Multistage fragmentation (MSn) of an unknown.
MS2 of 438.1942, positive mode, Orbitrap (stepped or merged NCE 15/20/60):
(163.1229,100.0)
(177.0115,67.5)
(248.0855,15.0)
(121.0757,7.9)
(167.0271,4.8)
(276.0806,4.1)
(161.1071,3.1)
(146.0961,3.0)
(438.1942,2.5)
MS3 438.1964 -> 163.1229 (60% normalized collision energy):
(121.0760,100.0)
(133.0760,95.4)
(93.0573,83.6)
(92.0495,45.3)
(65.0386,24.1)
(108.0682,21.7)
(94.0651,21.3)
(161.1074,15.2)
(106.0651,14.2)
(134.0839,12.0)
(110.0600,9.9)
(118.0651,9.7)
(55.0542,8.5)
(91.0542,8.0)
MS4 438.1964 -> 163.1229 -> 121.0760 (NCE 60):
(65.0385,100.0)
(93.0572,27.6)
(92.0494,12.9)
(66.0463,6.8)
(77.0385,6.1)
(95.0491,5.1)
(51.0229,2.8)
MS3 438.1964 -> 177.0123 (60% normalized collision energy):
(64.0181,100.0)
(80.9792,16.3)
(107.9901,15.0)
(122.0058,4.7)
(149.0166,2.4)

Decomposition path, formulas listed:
C23H28N5O2S+ -(C13H13N3O2S)-> C10H15N2+ -(C3H6)-> C7H9N2+
C23H28N5O2S+ -(C15H23N3O)-> C8H5N2OS+
{"adduct": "[M+H]+", "formula": "C23H27N5O2S", "name": "2-({3-methyl-[1,2]thiazolo[5,4-b]pyridin-5-yl}formamido)-N-[3-(pyrrolidin-1-yl)phenyl]pentanamide", "smiles": "CCCC(NC(=O)c1cnc2snc(C)c2c1)C(=O)Nc1cccc(N2CCCC2)c1"}
